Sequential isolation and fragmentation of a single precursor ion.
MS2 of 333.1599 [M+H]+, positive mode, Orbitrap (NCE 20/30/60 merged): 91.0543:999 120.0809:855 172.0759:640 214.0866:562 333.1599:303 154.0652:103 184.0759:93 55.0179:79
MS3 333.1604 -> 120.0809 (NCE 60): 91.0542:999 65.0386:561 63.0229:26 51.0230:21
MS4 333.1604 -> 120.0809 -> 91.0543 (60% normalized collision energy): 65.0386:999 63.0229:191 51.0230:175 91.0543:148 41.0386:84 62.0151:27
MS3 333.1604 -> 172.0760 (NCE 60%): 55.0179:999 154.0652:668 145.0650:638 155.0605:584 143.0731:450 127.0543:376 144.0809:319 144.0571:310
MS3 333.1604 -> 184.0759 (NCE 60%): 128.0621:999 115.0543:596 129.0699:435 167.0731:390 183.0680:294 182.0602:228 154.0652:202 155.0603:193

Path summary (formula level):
C21H21N2O2+ -(C13H11NO2)-> C8H10N+ -(CH3N)-> C7H7+
C21H21N2O2+ -(C10H11NO)-> C11H10NO+
C21H21N2O2+ -(C9H11NO)-> C12H10NO+
Determine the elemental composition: C21H20N2O2. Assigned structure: c1ccccc1CN1COc2ccc3cccc(NC(C)=O)c3c2C1.
